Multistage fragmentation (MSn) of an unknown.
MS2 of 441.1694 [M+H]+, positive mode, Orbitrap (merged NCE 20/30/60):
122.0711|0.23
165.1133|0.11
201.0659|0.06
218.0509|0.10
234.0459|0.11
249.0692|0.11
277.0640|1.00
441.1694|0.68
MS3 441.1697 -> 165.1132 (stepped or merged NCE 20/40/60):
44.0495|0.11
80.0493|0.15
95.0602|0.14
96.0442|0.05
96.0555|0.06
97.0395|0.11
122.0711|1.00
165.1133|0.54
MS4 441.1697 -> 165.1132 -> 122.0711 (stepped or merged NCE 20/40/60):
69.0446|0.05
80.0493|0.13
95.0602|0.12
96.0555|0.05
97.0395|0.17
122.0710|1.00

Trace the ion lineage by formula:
C21H25N6O3S+ -(C13H12N2O3S)-> C8H13N4+ -(C2H5N)-> C6H8N3+
Q: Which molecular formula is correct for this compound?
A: C21H24N6O3S
Q: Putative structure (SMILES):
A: COc1ccc(OC)c(Nc2nc(CC(=O)N3CCN(c4ncccn4)CC3)cs2)c1
